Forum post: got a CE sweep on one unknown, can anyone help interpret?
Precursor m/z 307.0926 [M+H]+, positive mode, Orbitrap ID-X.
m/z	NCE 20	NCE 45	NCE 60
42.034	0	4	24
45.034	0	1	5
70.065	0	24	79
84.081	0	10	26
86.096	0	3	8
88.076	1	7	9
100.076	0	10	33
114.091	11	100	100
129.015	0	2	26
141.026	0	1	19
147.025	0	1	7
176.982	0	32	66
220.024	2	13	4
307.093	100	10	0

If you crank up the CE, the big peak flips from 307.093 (C12H17F2N2O3S+) to 114.091 (C6H12NO+).
Which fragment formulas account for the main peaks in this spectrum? 220.024 C8H8F2NO2S+; 176.982 C6H3F2O2S+; 114.091 C6H12NO+; 100.076 C5H10NO+; 84.081 C5H10N+; 70.065 C4H8N+; 42.034 C2H4N+. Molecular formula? C12H16F2N2O3S. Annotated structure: O=S(=O)(NCCN1CCOCC1)c1c(F)cccc1F.
